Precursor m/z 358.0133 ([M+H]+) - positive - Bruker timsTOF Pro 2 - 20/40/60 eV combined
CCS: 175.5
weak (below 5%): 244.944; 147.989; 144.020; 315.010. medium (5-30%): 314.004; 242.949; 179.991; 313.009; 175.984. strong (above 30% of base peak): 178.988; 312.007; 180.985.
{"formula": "C12H11ClF3NO4S", "smiles": "O=C(O)C1CCCN1S(=O)(=O)c1cc(Cl)ccc1C(F)(F)F"}
